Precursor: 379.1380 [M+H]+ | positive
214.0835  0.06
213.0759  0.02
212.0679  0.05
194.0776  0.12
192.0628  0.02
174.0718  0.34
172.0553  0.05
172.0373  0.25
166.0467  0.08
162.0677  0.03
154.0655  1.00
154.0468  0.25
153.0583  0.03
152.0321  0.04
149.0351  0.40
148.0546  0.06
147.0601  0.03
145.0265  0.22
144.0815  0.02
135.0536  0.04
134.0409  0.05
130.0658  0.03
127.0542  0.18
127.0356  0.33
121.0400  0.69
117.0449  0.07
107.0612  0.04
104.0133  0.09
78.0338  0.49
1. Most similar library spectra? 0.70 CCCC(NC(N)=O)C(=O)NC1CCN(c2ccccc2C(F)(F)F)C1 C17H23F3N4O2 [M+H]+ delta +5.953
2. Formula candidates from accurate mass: C18H17F3N4O2 (+1.0 ppm), C13H28FO7PS (+7.9 ppm), C11H27ClN4O6S (-8.6 ppm); 124 CHNOPSFCl formulas within 10 ppm
3. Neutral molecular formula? C18H17F3N4O2
4. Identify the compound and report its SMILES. NC(=O)c1ccc(C(=O)NC2CCN(c3ccccc3C(F)(F)F)C2)cn1
5. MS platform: Bruker timsTOF Pro 2
6. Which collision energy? 60 eV
7. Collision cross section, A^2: 185.8
